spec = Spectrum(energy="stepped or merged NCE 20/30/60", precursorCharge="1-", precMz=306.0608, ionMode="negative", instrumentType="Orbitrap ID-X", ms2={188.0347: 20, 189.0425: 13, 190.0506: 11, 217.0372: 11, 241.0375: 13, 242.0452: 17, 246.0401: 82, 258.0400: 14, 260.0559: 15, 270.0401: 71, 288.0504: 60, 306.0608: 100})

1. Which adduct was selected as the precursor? [M-H]-
2. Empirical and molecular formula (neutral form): C14H13NO7
3. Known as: Narciclasine
4. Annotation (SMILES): O=C1NC2C(=CC(O)C(O)C2O)c2cc3c(c(O)c21)OCO3
